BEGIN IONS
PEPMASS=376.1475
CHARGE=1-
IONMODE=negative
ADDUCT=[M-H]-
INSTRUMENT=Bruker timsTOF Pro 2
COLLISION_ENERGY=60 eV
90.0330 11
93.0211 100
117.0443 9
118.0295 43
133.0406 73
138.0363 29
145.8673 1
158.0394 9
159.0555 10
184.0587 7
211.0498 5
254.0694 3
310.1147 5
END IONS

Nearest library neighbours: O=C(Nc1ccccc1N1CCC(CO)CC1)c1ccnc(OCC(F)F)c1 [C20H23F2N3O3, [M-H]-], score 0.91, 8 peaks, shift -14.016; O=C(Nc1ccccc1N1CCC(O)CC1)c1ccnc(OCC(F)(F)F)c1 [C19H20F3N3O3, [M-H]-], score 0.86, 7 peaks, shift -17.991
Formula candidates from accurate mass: C9H19F4N9O3 (+0.2 ppm), C19H21F2N3O3 (-0.9 ppm), C13H29ClFN3O4S (-0.9 ppm), C14H27N5O3S2 (-2.0 ppm), C14H25ClFN7S (-4.5 ppm); 95 CHNOPSFCl formulas within 10 ppm
Empirical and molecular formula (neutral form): C19H21F2N3O3
MS2 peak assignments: 138.0363 C7H5FNO-; 133.0406 C7H5N2O-; 118.0295 C7H4NO-; 93.0211 C5H3NO-; 90.0330 C6H4N-
Which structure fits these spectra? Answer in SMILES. O=C(Nc1ccccc1N1CCC(O)CC1)c1ccnc(OCC(F)F)c1
